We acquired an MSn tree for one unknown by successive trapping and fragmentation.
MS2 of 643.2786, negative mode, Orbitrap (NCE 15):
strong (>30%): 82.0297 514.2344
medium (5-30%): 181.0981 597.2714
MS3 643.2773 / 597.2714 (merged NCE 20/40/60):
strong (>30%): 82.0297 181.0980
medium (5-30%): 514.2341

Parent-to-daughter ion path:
C32H40FN4O9-, minus CH2O2 gives C31H38FN4O7-
Adduct	[M+HCOO]-
Formula	C31H39FN4O7
Smiles	CCOC(=O)C=CC(CC1CCNC1=O)NC(=O)C(CC(=O)C(NC(=O)c1cc(C)on1)C(C)C)Cc1ccc(F)cc1
Name	Rupintrivir
